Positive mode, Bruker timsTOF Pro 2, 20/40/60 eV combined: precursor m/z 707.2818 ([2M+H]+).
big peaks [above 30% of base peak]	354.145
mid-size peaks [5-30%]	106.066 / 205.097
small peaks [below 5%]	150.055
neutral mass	353.1376
formula	C19H19N3O4
fragments	354.145 C19H20N3O4+, 205.097 C11H13N2O2+, 150.055 C8H8NO2+, 106.066 C7H8N+
groups	amide, lactam, benzene ring, pyridine
smiles	CC(NC(=O)C1CC(=O)N(c2ccc3c(c2)OCO3)C1)c1ccccn1
